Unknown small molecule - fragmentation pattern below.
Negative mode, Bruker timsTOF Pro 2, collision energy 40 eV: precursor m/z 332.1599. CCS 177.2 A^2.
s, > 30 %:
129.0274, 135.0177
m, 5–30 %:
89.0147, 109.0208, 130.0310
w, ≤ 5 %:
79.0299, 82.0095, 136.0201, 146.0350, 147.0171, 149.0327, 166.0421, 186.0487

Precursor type [M-H]-; M(neutral) = 332.1599 + 1.0073 = 333.1672 Da.
With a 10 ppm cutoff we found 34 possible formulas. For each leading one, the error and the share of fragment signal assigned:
C10H20FN9O3 -0.4 ppm, 98%
C16H26F2NO2P +0.8 ppm, 99%
C15H22F3N3O2 +2.3 ppm, 99%
Parsimony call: C15H22F3N3O2 (+2.3 ppm, RDBE 5) beats C16H26F2NO2P, which covers the fragments equally but needs more heteroatom kinds.
Annotated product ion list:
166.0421 C7H5FN3O-, loss of C8H16F2O
149.0327 C5H4F3N2-, loss of C10H17NO2
135.0177 C4H2F3N2-, loss of C11H19NO2
129.0274 C5H3F2N2-, loss of C10H18FNO2
109.0208 C5H2FN2-, loss of C10H19F2NO2
89.0147 C5HN2-, loss of C10H20F3NO2
These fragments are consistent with N-(2-cyclohexyl-2-hydroxypropyl)-2-[3-(trifluoromethyl)-1H-pyrazol-1-yl]acetamide, C15H22F3N3O2 (c1(C(F)(F)F)ccn(CC(=O)NCC(C)(O)C2CCCCC2)n1).
Note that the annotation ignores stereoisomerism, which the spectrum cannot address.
